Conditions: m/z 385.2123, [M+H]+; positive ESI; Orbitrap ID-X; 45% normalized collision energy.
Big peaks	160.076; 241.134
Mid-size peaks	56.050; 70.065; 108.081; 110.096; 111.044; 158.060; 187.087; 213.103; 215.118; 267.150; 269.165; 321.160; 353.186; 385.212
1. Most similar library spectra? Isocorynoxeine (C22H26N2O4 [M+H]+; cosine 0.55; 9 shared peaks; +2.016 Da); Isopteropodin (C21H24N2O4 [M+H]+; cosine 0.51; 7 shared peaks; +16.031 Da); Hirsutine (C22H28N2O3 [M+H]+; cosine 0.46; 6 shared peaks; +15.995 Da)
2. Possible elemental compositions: C22H28N2O4 (+0.3 ppm), C17H31F3N2O2S (-2.1 ppm), C17H29ClN6O2 (+2.5 ppm), C18H35F2O2PS (-3.4 ppm); 33 CHNOPSFCl formulas within 5 ppm
3. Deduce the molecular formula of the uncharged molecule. C22H28N2O4
4. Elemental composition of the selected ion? C22H29N2O4+
5. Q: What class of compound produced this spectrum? Indolizidines
6. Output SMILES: CCC1CN2CCC3(C(=O)Nc4ccccc43)C2CC1C(=COC)C(=O)OC
7. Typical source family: Rubiaceae
